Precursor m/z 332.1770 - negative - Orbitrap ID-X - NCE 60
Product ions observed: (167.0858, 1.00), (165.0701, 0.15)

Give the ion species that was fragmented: [M-H]-
State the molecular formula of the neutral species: C21H23N3O
Unsaturation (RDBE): 12
Present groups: amide, benzene ring, pyrazole
Structural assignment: Cc1cc(NC(=O)C(c2ccccc2)c2ccccc2)n(C(C)C)n1
